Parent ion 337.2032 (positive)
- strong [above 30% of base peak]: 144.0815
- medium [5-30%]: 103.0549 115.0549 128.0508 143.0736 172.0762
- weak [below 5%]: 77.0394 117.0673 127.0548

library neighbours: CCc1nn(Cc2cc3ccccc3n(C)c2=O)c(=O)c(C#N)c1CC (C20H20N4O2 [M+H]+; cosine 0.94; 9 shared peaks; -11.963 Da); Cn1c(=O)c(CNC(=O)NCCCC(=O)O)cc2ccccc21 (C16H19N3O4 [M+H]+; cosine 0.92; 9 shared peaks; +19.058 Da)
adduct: [M+H]+
neutral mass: 336.1950
candidate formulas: C20H24N4O (+2.7 ppm), C16H32O5S (-3.3 ppm), C15H30FN2O3P (-5.6 ppm), C19H28O5 (+6.7 ppm); 25 CHNOPSFCl formulas within 10 ppm
formula: C20H24N4O
precursor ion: C20H25N4O+
smiles: Cn1cc(C2CCN(Cc3cc4ccccc4n(C)c3=O)CC2)cn1
instrument: Bruker timsTOF Pro 2
collision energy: 60 eV
ccs: 187.2
